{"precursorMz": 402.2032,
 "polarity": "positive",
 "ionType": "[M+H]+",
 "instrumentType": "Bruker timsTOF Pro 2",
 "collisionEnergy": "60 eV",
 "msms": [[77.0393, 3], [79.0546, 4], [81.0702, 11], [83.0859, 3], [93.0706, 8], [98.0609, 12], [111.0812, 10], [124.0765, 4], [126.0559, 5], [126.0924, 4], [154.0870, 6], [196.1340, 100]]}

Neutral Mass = 401.1951
Formula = C21H27N3O5
Smiles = COc1cc2ncn(CCCC(=O)N3CCC4(CCOC4)C3)c(=O)c2cc1OC
Name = 6,7-dimethoxy-3-(4-{2-oxa-7-azaspiro[4.4]nonan-7-yl}-4-oxobutyl)-3,4-dihydroquinazolin-4-one
